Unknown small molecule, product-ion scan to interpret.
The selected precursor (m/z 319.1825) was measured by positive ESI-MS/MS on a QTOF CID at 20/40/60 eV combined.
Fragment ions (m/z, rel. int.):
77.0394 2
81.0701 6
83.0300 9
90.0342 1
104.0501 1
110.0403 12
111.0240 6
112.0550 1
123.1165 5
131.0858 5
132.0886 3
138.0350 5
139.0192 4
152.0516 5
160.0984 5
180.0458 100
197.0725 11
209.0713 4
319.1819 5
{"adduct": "[M+H-H2O]+", "formula": "C18H25FN2O3", "name": "N-(2-cyclohexyl-2-hydroxypropyl)-5-acetamido-2-fluorobenzamide", "smiles": "CC(=O)Nc1ccc(F)c(C(=O)NCC(C)(O)C2CCCCC2)c1"}
